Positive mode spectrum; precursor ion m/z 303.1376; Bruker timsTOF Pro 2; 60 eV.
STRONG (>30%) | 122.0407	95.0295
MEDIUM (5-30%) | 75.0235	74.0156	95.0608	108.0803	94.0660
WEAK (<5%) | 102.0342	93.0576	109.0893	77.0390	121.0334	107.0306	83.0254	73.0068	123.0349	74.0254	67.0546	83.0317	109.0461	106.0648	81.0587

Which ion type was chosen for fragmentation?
[M+H]+
What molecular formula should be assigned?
C14H15FN6O
Ring/double-bond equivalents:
10
Suggested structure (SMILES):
CC(C)(C)c1nc(Cn2nnc(-c3cccc(F)c3)n2)no1
So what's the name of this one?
2-[(5-tert-butyl-1,2,4-oxadiazol-3-yl)methyl]-5-(3-fluorophenyl)-2H-1,2,3,4-tetrazole
